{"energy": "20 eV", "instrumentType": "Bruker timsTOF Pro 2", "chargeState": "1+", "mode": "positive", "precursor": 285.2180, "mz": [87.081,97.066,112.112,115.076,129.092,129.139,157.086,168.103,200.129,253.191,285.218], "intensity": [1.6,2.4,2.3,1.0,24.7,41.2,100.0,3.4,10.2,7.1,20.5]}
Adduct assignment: [M+H]+. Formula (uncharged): C15H28N2O3. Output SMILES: COC(=O)CC(C)(C)CC(=O)N1CCN(C)CC1(C)C.
